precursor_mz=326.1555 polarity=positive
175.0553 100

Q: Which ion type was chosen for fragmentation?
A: [M+H]+
Q: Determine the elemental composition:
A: C20H20FNO2
Q: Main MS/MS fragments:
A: 175.0553 C11H8FO+
Q: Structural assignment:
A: CC(NCc1ccc(-c2ccc(F)cc2)o1)C(O)c1ccccc1
Q: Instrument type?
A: Orbitrap ID-X
Q: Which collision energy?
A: NCE 15%
